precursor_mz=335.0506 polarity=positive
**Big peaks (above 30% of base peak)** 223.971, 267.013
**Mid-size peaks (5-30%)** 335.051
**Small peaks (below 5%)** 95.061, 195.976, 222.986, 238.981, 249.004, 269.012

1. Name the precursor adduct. [M+H]+
2. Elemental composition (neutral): C14H15BrN4O
3. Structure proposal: c1(C2CC2)ncc(Br)cc1C(=O)NCCn1cccn1
4. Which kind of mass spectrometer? Bruker timsTOF Pro 2
5. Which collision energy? 20 eV
6. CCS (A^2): 171.2
